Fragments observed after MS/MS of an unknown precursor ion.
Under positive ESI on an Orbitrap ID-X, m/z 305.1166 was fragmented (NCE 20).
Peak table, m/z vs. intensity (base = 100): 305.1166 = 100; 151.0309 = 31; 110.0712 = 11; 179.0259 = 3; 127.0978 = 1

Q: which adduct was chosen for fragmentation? [M+H]+. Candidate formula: C15H17ClN4O. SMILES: Cc1nnc(CNC(=O)C2(c3ccc(Cl)cc3)CC2)n1C. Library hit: 1-(4-chlorophenyl)-N-[(4,5-dimethyl-4H-1,2,4-triazol-3-yl)methyl]cyclopropane-1-carboxamide.
